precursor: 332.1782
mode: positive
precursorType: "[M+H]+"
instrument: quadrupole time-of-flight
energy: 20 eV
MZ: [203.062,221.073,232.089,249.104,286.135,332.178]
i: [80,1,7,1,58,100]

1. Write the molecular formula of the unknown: C18H22FN3O2
2. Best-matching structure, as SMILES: CCOC1CCN(C(=O)c2cc(C)n(-c3ccc(F)cc3)n2)CC1
